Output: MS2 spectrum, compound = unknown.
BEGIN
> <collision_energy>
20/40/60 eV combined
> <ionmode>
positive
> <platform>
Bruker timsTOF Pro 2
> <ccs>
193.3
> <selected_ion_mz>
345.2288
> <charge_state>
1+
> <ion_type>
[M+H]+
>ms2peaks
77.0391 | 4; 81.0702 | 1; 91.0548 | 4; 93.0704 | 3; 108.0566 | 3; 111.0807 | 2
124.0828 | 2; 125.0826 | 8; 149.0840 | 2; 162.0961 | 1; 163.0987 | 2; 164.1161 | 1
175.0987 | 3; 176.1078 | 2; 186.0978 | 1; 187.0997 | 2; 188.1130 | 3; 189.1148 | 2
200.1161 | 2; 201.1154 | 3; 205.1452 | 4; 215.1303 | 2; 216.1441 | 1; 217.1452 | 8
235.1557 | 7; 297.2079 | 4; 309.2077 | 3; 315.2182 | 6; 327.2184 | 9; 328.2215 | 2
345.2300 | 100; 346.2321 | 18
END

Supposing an [M+H]+ ion, M works out to 345.2288 - 1.0073 = 344.2215 Da.
10 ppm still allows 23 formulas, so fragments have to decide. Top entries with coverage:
C10H30FN8O2P +0.5 ppm, 57%
C19H28N4O2 +0.9 ppm, 58%
C12H25FN10O +5.3 ppm, 42%
Fragment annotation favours C19H28N4O2, with a +0.9 ppm error and RDBE of 8.
Subformula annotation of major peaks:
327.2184 C19H27N4O+, loss of water (H2O)
315.2182 C18H27N4O+, loss of formaldehyde (CH2O)
297.2079 C18H25N4+, loss of CH4O2
235.1557 C12H19N4O+, loss of C7H10O
217.1452 C12H17N4+, loss of C7H12O2
205.1452 C11H17N4+, loss of C8H12O2
125.0826 C5H9N4+, loss of C14H20O2
Putative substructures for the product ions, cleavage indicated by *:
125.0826 *Nc1ncc(C)c(N*)n1
Verdict: C1COC(C2CC2)C1Nc1nc(NC2CCOC2C2CC2)ncc1C (formula C19H28N4O2).
